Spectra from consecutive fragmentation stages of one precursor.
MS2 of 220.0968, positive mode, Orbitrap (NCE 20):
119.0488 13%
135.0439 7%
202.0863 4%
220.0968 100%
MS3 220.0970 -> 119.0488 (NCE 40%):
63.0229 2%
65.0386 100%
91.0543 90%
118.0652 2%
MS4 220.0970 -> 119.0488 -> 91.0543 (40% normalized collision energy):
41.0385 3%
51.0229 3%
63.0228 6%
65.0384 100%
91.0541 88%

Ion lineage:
C12H14NO3+ -(C4H7NO2)-> C8H7O+ -(CO)-> C7H7+
Adduct: [M+H]+
Formula: C12H13NO3
Smiles: O=C(O)c1cccc(CN2CCCC2=O)c1
